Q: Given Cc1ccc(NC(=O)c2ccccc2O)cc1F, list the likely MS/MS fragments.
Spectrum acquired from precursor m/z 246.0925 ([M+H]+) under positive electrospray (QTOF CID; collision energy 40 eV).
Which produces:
65.0388 48
93.0341 189
106.0660 51
109.0454 21
111.0486 447
121.0291 999
126.0722 370
CCS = 152.9
